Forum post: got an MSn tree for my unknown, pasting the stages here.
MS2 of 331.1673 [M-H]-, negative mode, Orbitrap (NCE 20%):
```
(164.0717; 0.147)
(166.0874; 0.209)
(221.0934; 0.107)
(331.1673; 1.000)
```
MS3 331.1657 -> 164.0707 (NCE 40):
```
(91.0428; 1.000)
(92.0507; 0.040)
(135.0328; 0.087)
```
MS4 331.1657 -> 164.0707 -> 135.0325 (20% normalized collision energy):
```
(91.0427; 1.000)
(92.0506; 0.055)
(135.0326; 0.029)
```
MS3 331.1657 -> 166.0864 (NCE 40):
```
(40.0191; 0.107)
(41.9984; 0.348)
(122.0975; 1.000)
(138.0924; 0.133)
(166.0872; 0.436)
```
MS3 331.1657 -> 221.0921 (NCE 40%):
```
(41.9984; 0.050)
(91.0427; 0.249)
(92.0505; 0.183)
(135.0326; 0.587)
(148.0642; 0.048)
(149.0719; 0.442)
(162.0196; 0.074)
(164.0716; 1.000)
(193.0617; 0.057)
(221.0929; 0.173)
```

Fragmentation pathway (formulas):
C18H23N2O4- -(C9H13NO2)-> C9H10NO2- -(C2H5)-> C7H5NO2-
C18H23N2O4- -(C9H11NO2)-> C9H12NO2-
C18H23N2O4- -(C7H10O)-> C11H13N2O3-
Which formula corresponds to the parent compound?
C18H24N2O4
Assigned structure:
CCOC(=O)c1cccc(NC(=O)CNC(=O)C2CCCCC2)c1
